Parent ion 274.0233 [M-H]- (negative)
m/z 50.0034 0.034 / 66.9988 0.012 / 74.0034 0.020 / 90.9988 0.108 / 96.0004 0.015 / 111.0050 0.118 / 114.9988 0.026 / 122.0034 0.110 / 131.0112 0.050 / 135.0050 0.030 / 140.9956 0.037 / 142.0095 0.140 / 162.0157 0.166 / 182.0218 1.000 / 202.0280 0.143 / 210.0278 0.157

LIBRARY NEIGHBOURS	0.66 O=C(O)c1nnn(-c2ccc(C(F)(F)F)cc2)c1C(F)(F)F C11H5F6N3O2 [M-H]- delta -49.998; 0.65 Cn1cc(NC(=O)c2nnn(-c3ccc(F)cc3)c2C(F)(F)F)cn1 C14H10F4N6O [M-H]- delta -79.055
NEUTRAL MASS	275.0318
CANDIDATE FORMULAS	C8H10FN5OS2 (-1.8 ppm), C9H16Cl2FNOS (-2.9 ppm), C8H2FN9O2 (-3.5 ppm), C10H14ClN3S2 (-4.3 ppm), C10H5F4N3O2 (-4.4 ppm); 18 CHNOPSFCl formulas within 5 ppm
FORMULA	C10H5F4N3O2
PRECURSOR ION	C10H4F4N3O2-
SMILES	O=C(O)c1nnn(-c2ccccc2F)c1C(F)(F)F
NAME	1-(2-fluorophenyl)-5-(trifluoromethyl)-1H-1,2,3-triazole-4-carboxylic acid
INSTRUMENT	Orbitrap ID-X, MSn scans merged into one pseudo-MS2
COLLISION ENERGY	stepped or merged NCE 15/20/40/60
